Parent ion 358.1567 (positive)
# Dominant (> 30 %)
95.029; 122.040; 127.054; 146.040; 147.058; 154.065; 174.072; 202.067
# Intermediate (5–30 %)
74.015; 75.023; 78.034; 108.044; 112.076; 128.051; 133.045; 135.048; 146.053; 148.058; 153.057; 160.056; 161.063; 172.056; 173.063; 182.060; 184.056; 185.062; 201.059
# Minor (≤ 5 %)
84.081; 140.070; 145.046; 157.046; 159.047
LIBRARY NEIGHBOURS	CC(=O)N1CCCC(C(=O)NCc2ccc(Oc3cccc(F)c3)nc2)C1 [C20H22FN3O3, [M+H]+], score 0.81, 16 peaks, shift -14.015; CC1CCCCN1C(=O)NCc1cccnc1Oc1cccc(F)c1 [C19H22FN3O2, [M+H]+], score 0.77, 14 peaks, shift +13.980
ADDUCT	[M+H]+
NEUTRAL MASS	357.1489
FORMULA	C19H20FN3O3
GROUPS	amide, lactam, benzene ring, pyridine, aryl fluoride
SMILES	c1(Oc2ccc(CNC(=O)C3CCN(C)C(=O)C3)cn2)cccc(F)c1
INSTRUMENT	Bruker timsTOF Pro 2
COLLISION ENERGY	60 eV
CCS	179.4
